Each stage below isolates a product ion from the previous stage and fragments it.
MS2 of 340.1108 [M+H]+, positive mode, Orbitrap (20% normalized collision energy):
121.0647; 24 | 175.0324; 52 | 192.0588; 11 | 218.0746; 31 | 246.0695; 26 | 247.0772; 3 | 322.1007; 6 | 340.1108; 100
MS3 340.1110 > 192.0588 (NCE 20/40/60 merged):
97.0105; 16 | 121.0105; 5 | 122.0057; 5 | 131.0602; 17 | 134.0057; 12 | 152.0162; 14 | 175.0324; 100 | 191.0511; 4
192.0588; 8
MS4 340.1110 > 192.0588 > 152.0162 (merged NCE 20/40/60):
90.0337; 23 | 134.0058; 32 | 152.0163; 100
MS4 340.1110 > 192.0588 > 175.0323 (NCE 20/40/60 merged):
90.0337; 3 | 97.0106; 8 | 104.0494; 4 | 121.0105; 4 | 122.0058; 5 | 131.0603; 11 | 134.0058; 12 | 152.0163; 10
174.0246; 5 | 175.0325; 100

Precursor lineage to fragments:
C18H18N3O2S+ -(C9H8O2)-> C9H10N3S+ -(H3N)-> C9H7N2S+
Formula	C18H17N3O2S
Smiles	CC(Oc1ccccc1)C(=O)NCc1nccnc1-c1ccsc1
